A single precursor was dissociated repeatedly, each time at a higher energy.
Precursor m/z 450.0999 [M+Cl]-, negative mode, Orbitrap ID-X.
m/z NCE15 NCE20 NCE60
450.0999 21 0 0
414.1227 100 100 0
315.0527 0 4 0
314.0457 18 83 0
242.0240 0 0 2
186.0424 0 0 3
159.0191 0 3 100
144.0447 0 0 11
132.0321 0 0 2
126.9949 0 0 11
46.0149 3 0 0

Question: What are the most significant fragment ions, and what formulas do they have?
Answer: 414.1227 C21H21ClN3O4-
Question: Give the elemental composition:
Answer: C21H22ClN3O4
Question: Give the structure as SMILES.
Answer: CC(Oc1ccccc1Cl)C(=O)Nc1ccc2onc(CN3CCOCC3)c2c1
